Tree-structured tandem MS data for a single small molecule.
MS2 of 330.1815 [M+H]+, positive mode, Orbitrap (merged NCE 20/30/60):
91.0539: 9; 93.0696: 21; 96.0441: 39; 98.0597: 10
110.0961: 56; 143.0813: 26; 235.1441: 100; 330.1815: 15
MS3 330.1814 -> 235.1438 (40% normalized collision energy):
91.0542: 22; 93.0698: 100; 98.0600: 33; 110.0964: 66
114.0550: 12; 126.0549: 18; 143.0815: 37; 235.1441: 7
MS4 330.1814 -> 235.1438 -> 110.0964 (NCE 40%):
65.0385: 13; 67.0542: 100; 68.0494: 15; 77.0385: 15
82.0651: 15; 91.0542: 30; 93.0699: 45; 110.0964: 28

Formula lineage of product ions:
C18H24N3O3+ -(C5H5NO)-> C13H19N2O2+ -(C6H7NO2)-> C7H12N+
formula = C18H23N3O3
smiles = O=C1CCC(C(=O)N2C3CCC2CC(Oc2ccccn2)C3)CN1
